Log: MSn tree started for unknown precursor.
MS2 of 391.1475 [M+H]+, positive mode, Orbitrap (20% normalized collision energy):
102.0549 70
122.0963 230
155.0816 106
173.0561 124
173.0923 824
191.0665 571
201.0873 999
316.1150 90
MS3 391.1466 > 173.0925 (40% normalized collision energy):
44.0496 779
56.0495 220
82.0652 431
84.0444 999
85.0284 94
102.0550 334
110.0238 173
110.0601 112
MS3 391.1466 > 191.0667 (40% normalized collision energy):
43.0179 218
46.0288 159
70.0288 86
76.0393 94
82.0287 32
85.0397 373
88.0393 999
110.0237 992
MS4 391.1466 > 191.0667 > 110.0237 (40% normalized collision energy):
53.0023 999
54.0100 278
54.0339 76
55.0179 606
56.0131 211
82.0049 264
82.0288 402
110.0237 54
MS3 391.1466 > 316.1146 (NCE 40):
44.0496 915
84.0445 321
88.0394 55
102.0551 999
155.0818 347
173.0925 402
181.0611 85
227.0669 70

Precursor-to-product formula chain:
C14H23N4O9+ -(C7H10N2O6)-> C7H13N2O3+
C14H23N4O9+ -(C8H12N2O4)-> C6H11N2O5+ -(CH7NO3)-> C5H4NO2+
C14H23N4O9+ -(C2H5NO2)-> C12H18N3O7+
1. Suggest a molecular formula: C14H22N4O9
2. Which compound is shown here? Epitalon
3. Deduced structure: CC(N)C(=O)NC(CCC(=O)O)C(=O)NC(CC(=O)O)C(=O)NCC(=O)O
